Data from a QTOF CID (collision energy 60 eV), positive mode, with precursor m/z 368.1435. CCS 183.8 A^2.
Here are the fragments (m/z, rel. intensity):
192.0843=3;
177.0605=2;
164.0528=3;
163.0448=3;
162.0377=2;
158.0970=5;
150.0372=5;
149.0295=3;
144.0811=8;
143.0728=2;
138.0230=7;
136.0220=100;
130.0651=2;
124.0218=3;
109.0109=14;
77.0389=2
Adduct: [M+H]+
Formula: C20H21N3O2S
Smiles: COc1ccccc1-c1nnc(CN2c3ccccc3SC(C)C2C)o1
Name: 4-{[5-(2-methoxyphenyl)-1,3,4-oxadiazol-2-yl]methyl}-2,3-dimethyl-3,4-dihydro-2H-1,4-benzothiazine
